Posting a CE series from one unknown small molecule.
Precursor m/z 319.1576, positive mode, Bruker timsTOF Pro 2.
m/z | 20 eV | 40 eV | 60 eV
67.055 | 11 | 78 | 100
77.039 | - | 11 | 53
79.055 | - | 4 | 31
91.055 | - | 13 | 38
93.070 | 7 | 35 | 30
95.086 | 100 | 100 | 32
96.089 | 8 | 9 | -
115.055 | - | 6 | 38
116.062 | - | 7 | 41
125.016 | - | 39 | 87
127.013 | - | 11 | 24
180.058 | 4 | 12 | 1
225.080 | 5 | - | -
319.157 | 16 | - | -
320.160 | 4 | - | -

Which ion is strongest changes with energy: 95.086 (C7H11+) at the low end, 67.055 (C5H7+) at the high end.
Adduct: [M+H]+
Formula: C18H23ClN2O
Smiles: O=C(CNC1(c2cccc(Cl)c2)CC1)NC(C1CC1)C1CC1
